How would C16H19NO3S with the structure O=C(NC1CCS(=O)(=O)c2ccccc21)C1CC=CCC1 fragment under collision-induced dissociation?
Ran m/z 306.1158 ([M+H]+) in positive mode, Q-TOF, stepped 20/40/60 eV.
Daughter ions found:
# mz,INTENSITY
79.0544,24.4
81.0699,100.0
109.0650,11.7
116.0623,12.0
126.0919,21.8
181.0325,10.6
198.0588,15.8
306.1163,21.8
Collision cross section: 168.3
